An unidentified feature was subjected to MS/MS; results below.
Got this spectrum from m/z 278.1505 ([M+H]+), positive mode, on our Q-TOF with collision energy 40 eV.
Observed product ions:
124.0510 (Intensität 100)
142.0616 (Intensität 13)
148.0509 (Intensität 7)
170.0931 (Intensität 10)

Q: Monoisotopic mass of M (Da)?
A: 277.1426
Q: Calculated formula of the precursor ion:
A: C14H20N3O3+
Q: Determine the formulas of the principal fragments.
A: 170.0931 C7H12N3O2+, 148.0509 C7H6N3O+, 142.0616 C5H8N3O2+, 124.0510 C5H6N3O+
Q: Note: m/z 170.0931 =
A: C7H12N3O2+
Q: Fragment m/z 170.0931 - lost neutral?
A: C7H8O
Q: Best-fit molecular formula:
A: C14H19N3O3
Q: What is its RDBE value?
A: 7
Q: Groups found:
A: ester, amide, pyrazole
Q: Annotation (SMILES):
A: Cn1cc(C(=O)OCC)c(NC(=O)CC2C=CCC2)n1
Q: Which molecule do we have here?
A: ethyl 3-[2-(cyclopent-2-en-1-yl)acetamido]-1-methyl-1H-pyrazole-4-carboxylate
